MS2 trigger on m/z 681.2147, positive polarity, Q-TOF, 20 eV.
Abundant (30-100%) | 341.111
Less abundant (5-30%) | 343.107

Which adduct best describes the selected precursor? [2M+H]+. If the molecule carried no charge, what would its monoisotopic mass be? 340.1028. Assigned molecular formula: C14H20N4O2S2.
